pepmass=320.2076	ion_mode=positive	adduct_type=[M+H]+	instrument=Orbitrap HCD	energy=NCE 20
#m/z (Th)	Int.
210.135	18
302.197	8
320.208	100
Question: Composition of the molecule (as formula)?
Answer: C16H25N5O2
Question: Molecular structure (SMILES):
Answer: COc1nc(CNC(=O)C2CCCCC2)nc(N2CCCC2)n1
